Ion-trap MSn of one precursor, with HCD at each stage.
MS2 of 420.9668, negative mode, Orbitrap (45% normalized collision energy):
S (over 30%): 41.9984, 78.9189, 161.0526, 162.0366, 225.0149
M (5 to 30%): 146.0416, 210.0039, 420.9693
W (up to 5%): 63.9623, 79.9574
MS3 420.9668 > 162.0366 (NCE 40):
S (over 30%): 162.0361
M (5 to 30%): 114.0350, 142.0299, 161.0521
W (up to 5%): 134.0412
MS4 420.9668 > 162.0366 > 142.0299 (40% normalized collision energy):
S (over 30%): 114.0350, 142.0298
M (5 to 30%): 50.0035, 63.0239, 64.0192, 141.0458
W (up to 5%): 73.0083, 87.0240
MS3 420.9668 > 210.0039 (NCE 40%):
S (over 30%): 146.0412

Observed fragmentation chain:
C17H11BrFN2O3S- -(C8H6BrNO)-> C9H5FNO2S-
1. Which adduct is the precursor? [M-H]-
2. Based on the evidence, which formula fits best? C17H12BrFN2O3S
3. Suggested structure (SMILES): O=C(Cc1ccc(Br)cc1)NS(=O)(=O)c1ccc(F)c2ncccc12
